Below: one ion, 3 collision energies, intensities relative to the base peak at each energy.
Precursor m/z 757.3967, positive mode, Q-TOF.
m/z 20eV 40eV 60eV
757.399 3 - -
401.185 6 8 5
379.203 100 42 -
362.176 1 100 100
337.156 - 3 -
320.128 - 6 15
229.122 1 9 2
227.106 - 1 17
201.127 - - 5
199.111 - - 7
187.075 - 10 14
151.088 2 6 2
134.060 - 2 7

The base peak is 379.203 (C23H27N2O3+) when the collision energy is low and 362.176 (C23H24NO3+) when it is high.
{"adduct": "[2M+H]+", "fragments": "379.203 C23H27N2O3+, 362.176 C23H24NO3+, 320.128 C20H18NO3+, 227.106 C15H15O2+, 187.075 C12H11O2+", "formula": "C23H26N2O3", "smiles": "O=C(NCc1cccc(C(N)=O)c1)C1CC12CCOc1ccc(C(C)C)cc12"}
